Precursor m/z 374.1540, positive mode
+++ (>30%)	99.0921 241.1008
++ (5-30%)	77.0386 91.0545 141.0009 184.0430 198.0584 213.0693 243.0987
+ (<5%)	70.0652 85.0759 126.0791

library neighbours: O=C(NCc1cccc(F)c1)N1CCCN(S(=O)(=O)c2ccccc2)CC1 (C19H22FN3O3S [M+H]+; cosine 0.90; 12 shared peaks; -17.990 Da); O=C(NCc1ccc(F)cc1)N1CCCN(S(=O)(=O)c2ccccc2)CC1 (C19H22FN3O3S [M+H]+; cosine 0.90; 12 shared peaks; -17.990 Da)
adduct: [M+H]+
formula: C19H23N3O3S
precursor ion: C19H24N3O3S+
diagnostic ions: 91.0545 = benzyl/tropylium, 77.0386 = phenyl
rdbe: 10
smiles: O=C(NCc1ccccc1)N1CCCN(S(=O)(=O)c2ccccc2)CC1
instrument: Bruker timsTOF Pro 2
collision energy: 40 eV
ccs: 183.1
